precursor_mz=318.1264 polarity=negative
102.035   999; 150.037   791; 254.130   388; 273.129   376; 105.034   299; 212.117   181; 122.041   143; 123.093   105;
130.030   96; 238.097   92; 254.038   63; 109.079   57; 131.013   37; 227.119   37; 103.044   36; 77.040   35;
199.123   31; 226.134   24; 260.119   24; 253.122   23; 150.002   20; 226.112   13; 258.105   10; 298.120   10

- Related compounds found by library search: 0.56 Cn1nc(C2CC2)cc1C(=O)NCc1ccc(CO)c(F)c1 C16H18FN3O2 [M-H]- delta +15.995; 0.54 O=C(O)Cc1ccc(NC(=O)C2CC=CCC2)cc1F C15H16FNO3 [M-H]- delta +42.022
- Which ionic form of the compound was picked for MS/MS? [M-H]-
- Molecule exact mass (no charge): 319.1332
- Which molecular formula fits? C16H18FN3O3
- Notes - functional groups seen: carboxylic acid, amide, benzene ring, pyrazole, aryl fluoride
- Please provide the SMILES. CC(C)c1cc(C(=O)Nc2ccc(CC(=O)O)c(F)c2)n(C)n1
- Which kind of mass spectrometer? Bruker timsTOF Pro 2
- Energy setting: 40 eV
- CCS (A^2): 182.1
